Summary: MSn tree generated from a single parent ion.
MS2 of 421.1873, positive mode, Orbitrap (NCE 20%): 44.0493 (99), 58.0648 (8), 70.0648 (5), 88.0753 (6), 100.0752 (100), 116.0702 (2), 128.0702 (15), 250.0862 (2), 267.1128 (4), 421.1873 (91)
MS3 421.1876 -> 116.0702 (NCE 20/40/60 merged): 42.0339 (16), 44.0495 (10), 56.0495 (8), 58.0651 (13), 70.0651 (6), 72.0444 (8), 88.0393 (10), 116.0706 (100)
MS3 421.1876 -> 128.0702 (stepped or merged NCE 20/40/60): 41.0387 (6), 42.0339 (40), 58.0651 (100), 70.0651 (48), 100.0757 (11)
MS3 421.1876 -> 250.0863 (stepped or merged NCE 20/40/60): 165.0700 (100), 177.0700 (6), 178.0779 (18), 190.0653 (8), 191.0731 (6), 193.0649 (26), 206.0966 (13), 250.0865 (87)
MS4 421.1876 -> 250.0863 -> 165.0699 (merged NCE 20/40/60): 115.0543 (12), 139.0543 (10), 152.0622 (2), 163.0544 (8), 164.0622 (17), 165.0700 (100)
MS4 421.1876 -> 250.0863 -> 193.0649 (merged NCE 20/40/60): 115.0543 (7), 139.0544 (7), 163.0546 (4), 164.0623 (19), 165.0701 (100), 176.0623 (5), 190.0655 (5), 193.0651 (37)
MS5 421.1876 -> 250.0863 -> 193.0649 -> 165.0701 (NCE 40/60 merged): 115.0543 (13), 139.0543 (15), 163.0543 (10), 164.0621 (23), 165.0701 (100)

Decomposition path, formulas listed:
C23H25N4O4+ -(C18H15N3O2)-> C5H10NO2+
C23H25N4O4+ -(C17H15N3O2)-> C6H10NO2+
C23H25N4O4+ -(C7H13N3O2)-> C16H12NO2+ -(C2H3NO)-> C14H9O+ -(CO)-> C13H9+
Q: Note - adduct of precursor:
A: [M+H]+
Q: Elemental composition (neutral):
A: C23H24N4O4
Q: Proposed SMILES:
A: Cn1c(=O)oc2ccc(-c3ccc(CC(C#N)NC(=O)C4CNCCCO4)cc3)cc21
Q: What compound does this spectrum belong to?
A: brensocatib
